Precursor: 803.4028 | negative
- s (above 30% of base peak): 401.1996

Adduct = [2M-H]-
Formula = C24H26N4O2
Rdbe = 14
Instrument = Bruker timsTOF Pro 2
Collision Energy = 40 eV
Ccs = 267.1
